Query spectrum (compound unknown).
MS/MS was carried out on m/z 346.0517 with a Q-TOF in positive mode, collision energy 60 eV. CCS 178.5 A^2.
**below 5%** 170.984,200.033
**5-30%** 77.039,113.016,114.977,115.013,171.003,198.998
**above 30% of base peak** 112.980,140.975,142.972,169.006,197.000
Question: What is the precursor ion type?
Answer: [M+H]+
Question: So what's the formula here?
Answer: C14H16ClNO5S
Question: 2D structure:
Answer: O=C(NCC1CCS(=O)(=O)C1)c1cc(Cl)c2c(c1)OCCO2
